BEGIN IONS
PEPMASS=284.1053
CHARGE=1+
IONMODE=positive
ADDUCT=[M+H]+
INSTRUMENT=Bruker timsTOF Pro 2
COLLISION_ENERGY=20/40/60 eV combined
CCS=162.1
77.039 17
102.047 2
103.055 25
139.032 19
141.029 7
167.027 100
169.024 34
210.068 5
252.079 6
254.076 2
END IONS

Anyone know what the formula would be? C14H18ClNO3. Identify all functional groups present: ester, amide, methoxy, benzene ring, aryl chloride. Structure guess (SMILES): c1(C(=O)NC(C)CC(=O)OC)cc(C)c(C)cc1Cl.
